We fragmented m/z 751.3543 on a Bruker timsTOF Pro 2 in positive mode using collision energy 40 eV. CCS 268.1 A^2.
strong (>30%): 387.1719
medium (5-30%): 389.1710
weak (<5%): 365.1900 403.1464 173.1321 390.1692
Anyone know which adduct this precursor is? [2M+Na]+. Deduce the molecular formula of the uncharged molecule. C19H28N2O3S. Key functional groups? amide, sulfonamide, benzene ring, piperidine. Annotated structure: Cc1cccc(C2CCCCN2C(=O)CCN2CCCS2(=O)=O)c1C.
